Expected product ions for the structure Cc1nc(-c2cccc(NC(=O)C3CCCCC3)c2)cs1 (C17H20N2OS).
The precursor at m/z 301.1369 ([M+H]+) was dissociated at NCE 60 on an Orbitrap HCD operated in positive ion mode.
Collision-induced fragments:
m/z | Abundance | label
55.0539 | 76 | C4H7+
83.0851 | 76 | C6H11+
106.0647 | 12 | C7H8N+
117.0569 | 18 | C8H7N+
150.0369 | 51 | 
191.0636 | 100 | C10H11N2S+
